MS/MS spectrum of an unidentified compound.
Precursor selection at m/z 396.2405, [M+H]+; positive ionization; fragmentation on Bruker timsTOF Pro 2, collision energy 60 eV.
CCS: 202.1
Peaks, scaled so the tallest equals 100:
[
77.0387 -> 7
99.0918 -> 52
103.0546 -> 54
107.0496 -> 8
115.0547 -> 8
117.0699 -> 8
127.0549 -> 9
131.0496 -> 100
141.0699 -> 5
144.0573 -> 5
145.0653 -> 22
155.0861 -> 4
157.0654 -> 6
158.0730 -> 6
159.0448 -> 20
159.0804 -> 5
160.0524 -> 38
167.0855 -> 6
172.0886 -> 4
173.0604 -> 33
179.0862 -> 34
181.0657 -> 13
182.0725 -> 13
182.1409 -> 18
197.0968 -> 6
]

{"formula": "C22H29N5O2", "smiles": "Cc1nc(CN2CCN(C(=O)C3CC34CC(C)(C)Oc3ccccc34)CC2)n[nH]1"}
